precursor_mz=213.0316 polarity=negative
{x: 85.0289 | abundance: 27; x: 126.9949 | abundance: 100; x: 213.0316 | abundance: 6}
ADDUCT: [M-H]-
CANDIDATE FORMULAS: C6H9F3N2OS (+0.5 ppm), C8H13ClF2S (-2.7 ppm), C10H11ClO3 (-3.7 ppm); 7 CHNOPSFCl formulas within 5 ppm
FORMULA: C10H11ClO3
CLASS: Phenoxyacetic acid derivatives
SMILES: CC(C)(Oc1ccc(Cl)cc1)C(=O)O
NAME: clofibric acid
INSTRUMENT: Orbitrap ID-X
COLLISION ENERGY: 15% (normalized)
